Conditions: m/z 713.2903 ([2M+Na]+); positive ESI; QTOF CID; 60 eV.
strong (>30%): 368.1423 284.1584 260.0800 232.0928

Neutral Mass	345.1489
Formula	C18H20FN3O3
